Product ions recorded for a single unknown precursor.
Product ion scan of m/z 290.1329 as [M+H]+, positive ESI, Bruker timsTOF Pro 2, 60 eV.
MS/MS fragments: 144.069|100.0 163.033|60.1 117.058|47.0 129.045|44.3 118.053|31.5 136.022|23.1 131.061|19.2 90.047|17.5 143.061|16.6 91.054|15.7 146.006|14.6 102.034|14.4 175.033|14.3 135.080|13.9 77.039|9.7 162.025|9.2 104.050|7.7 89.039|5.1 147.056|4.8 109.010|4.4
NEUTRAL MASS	289.1249
PRECURSOR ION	C15H20N3OS+
FRAGMENTS	163.033 C8H7N2S+, 131.061 C8H7N2+, 129.045 C8H5N2+
DIAGNOSTIC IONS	77.039 = phenyl
FORMULA	C15H19N3OS
RDBE	8
GROUPS	amide, thioether, benzene ring, pyrimidine
SMILES	CC(C)C(C)NC(=O)CSc1ncnc2ccccc12
